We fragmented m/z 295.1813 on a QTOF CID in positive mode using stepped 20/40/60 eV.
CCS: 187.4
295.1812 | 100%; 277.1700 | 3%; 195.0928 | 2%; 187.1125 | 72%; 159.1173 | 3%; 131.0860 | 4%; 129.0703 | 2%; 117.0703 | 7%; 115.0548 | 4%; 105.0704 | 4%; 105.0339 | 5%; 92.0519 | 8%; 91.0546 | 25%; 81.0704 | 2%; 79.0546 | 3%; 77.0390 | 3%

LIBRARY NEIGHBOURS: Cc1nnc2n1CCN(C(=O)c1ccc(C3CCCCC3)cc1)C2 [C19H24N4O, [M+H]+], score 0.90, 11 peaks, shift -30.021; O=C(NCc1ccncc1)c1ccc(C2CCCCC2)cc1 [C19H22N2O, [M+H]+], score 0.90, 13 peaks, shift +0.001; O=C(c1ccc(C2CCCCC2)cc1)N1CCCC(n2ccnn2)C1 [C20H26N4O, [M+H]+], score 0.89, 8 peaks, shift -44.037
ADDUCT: [M+H]+
FORMULA: C19H22N2O
GROUPS: amide; benzene ring; pyridine
SMILES: C1CCC(c2ccc(C(=O)NCc3cccnc3)cc2)CC1
